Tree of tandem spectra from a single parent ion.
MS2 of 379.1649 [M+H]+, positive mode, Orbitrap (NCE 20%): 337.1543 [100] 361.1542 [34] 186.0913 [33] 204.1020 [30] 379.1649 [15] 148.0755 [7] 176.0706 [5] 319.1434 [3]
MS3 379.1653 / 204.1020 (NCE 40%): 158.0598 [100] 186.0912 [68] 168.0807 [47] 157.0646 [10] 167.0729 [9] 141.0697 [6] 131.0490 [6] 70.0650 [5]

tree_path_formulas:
C22H23N2O4+, minus C10H9NO2 gives C12H14NO2+
formula	C22H22N2O4
smiles	O=C(Cc1ccc(NC(C)=O)cc1)N1CCCC2(C1)OC(=O)c1ccccc12
